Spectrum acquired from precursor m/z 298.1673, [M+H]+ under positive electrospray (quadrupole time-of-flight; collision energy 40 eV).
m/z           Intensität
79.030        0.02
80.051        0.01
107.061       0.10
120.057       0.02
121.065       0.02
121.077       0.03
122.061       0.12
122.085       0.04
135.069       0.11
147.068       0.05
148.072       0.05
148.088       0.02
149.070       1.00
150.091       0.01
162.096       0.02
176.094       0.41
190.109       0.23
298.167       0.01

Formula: C16H19N5O
Smiles: Cc1ccccc1OC(C)CNc1ccc2nnc(C)n2n1
